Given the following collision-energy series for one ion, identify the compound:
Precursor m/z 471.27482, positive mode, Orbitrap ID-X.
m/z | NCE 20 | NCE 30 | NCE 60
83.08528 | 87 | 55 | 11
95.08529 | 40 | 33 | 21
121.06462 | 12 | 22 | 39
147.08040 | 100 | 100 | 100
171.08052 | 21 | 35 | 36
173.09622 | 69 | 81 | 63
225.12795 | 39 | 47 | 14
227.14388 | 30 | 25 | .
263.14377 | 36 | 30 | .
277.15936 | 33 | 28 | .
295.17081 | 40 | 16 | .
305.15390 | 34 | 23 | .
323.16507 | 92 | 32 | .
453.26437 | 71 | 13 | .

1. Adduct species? [M+H]+
2. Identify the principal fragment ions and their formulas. 453.26437 C28H37O5+; 323.16507 C21H23O3+; 305.15390 C21H21O2+; 295.17081 C20H23O2+; 277.15936 C20H21O+; 263.14377 C19H19O+; 227.14388 C16H19O+; 225.12795 C16H17O+
3. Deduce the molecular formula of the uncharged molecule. C28H38O6
4. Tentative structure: CC12C=CC(=O)C=C1CCC1C2C(O)CC2(C)C1CC1OC(C3CCCCC3)OC12C(=O)CO
5. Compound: Desisobutyrylciclesonide
